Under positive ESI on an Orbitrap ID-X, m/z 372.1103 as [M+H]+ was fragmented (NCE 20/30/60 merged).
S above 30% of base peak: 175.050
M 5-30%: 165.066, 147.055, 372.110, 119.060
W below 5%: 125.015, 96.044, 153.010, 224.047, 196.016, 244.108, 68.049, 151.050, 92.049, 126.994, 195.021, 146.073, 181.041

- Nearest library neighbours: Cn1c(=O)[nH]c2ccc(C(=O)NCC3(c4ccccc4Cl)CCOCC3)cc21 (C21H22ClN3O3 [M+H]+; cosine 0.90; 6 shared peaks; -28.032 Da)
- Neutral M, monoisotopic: 371.1037
- Neutral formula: C19H18ClN3O3
- Structurally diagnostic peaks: 125.015 = chlorobenzyl
- How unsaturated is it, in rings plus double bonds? 12
- Compound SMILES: Cn1c(=O)[nH]c2cc(C(=O)N3CCC(Oc4ccccc4Cl)C3)ccc21
- Compound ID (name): 5-[3-(2-chlorophenoxy)pyrrolidine-1-carbonyl]-1-methyl-2,3-dihydro-1H-1,3-benzodiazol-2-one
